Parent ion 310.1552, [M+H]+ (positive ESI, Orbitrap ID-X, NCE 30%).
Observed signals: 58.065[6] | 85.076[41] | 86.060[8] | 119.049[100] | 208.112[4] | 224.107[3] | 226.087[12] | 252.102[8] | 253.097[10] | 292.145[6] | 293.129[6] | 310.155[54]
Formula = C18H19N3O2
Smiles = N1(c2cc(-c3ccc(C)cc3)oc(=O)c2C#N)CCN(C)CC1
